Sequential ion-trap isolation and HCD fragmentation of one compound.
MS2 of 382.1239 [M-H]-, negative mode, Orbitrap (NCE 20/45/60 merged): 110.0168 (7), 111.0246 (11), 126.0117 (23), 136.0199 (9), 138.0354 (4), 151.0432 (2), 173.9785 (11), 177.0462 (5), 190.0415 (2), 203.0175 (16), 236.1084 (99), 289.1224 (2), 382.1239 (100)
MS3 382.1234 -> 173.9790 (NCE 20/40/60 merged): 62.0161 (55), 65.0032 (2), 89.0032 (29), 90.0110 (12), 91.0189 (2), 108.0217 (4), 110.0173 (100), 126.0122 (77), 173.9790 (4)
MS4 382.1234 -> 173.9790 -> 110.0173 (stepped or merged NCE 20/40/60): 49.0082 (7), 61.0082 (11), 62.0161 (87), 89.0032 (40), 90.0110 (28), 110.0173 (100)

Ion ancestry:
C17H21FN3O4S- -(C11H18N3O)-> C6H3FO3S- -(O2S)-> C6H3FO-
formula	C17H22FN3O4S
smiles	CCOc1ccc(S(=O)(=O)Nc2cnn(CC3CCOCC3)c2)cc1F
